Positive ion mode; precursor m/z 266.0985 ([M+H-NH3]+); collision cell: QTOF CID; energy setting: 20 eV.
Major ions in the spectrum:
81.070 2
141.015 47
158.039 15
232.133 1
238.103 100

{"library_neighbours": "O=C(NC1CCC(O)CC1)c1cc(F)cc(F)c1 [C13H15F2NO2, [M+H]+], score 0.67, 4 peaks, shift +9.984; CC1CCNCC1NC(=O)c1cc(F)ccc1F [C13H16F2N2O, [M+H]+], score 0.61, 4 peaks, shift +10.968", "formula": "C14H16F2N2O2", "fragments": "238.103 C13H14F2NO+, 141.015 C7H3F2O+", "smiles": "NC(=O)C1(NC(=O)c2cc(F)ccc2F)CCCCC1"}
